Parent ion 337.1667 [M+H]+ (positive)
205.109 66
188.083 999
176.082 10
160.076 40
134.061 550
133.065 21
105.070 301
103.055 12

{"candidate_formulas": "C19H20N4O2 (+2.4 ppm), C15H25FO7 (+3.0 ppm), C19H28OS2 (+3.8 ppm), C17H19F3N4 (+9.6 ppm); 43 CHNOPSFCl formulas within 10 ppm", "formula": "C19H20N4O2", "fragments": "205.109 C10H13N4O+; 188.083 C10H10N3O+; 160.076 C10H10NO+; 134.061 C8H8NO+; 105.070 C8H9+", "smiles": "COc1ccc(-c2nc(CNC(=O)Cc3ccc(C)cc3)n[nH]2)cc1", "instrument": "Bruker timsTOF Pro 2", "collision_energy": "40 eV", "ccs": "188.2"}
